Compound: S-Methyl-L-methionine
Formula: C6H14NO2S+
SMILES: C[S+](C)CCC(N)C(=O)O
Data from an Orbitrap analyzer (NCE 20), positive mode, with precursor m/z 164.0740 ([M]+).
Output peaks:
56.049 443 C3H6N+
74.023 130 C2H4NO2+
74.060 223 C3H8NO+
84.044 64 C4H6NO+
102.055 999 C4H8NO2+
